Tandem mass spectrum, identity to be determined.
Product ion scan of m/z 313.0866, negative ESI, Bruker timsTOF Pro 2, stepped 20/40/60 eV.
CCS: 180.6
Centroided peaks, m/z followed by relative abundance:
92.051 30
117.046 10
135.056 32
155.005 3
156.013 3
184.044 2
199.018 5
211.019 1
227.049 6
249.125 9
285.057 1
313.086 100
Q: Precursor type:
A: [M-H]-
Q: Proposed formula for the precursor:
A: C13H17N2O5S-
Q: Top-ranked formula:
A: C13H18N2O5S
Q: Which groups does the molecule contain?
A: ester, amide, sulfonamide, benzene ring
Q: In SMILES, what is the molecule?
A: CCOC(=O)C(C)CNC(=O)c1ccc(S(N)(=O)=O)cc1
